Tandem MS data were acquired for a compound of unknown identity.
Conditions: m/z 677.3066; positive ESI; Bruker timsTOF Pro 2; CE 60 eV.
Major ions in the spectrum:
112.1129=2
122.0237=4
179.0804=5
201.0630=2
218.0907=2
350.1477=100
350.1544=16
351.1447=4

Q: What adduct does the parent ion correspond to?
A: [2M+Na]+
Q: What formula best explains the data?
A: C18H21N3O3
Q: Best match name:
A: 5,6-diethyl-N-(2-hydroxy-2,3-dihydro-1H-inden-1-yl)-3-oxo-2,3-dihydropyridazine-4-carboxamide
Q: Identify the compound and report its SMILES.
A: CCc1n[nH]c(=O)c(C(=O)NC2c3ccccc3CC2O)c1CC
